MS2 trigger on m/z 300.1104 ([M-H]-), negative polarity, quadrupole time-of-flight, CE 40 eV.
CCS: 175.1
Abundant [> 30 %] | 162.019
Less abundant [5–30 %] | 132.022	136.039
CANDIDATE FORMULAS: C14H15N5O3 (+0.6 ppm), C12H17F2N5S (+1.3 ppm), C8H21Cl2N7O (-2.6 ppm), C9H24ClN5S2 (+5.0 ppm); 32 CHNOPSFCl formulas within 10 ppm
FORMULA: C14H15N5O3
SMILES: CN(C)c1ncncc1NC(=O)Cc1ccc([N+](=O)[O-])cc1
